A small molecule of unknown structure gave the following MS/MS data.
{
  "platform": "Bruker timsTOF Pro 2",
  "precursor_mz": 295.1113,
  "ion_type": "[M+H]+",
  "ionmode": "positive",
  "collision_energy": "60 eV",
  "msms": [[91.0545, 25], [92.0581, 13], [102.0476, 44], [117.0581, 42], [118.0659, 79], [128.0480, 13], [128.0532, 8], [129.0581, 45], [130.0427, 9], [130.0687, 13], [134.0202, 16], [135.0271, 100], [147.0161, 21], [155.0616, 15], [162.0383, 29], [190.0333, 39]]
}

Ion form [M+H]+; neutral M computed as 295.1113 - 1.0073 = 294.1040.
Accurate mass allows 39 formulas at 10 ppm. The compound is C14H18N2O3S (+0.7 ppm, 7 rings plus double bonds).
Reading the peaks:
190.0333 C10H8NOS+, loss of C4H11NO2
162.0383 C9H8NS+, loss of C5H11NO3
Substructures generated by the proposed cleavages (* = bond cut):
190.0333 *C(=O)c1c[nH]cc1-c1ccc(C)s1
162.0383 *c1c[nH]cc1-c1ccc(C)s1
The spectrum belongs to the C14H18N2O3S compound COCC(CO)NC(=O)c1c[nH]cc1-c1ccc(C)s1.
